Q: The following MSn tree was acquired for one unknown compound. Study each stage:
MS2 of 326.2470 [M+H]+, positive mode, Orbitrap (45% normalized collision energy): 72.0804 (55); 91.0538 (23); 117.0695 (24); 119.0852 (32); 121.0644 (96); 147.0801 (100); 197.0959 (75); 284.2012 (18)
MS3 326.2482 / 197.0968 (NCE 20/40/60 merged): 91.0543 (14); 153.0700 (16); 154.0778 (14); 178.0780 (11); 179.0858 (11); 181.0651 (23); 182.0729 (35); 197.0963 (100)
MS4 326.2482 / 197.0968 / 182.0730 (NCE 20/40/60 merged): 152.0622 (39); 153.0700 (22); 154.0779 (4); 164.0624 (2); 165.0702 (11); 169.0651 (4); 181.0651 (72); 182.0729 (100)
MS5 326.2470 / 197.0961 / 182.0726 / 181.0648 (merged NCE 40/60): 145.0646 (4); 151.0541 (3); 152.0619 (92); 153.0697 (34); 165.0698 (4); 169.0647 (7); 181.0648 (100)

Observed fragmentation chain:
C22H32NO+, minus C8H19N gives C14H13O+, minus CH3 gives C13H10O+, minus H gives C13H9O+
1. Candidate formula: C22H31NO
2. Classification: Benzenoids > Benzene and substituted derivatives > Diphenylmethanes
3. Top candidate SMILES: Cc1ccc(O)c(C(CCN(C(C)C)C(C)C)c2ccccc2)c1
4. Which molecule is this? tolterodine
